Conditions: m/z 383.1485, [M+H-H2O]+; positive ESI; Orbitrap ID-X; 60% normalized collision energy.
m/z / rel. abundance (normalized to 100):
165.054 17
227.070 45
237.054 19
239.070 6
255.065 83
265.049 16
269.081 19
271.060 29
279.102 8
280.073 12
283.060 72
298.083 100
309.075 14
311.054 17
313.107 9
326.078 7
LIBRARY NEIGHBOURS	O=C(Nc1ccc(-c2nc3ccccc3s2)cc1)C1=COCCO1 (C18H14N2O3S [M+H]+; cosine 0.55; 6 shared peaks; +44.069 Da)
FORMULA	C22H24O7
PRECURSOR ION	C22H23O6+
CLASS	Phenylpropanoids and polyketides / Tannins
NAME	Heteroclitin G
SMILES	COC1=C(OC)C(=O)C23C(=C1)CC(C)C2(C)C(O)c1cc2c(c(OC)c13)OCO2
